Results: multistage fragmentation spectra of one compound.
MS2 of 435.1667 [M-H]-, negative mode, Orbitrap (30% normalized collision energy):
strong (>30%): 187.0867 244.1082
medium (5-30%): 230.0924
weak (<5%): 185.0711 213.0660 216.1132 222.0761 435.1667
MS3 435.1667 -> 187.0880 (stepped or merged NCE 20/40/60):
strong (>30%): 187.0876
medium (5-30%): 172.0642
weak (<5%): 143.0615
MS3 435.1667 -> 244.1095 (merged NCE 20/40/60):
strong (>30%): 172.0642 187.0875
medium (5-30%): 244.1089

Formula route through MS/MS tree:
C23H23N4O5- -(C12H12N2O4)-> C11H11N2O-
C23H23N4O5- -(C10H9NO3)-> C13H14N3O2-
1. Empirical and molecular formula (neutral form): C23H24N4O5
2. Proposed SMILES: CCOC(=O)c1cccc(NC(=O)Cn2c(=O)c(CCC(=O)NC)nc3ccccc32)c1
3. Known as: ETHYL 3-(2-{3-[2-(METHYLCARBAMOYL)ETHYL]-2-OXO-1,2-DIHYDROQUINOXALIN-1-YL}ACETAMIDO)BENZOATE
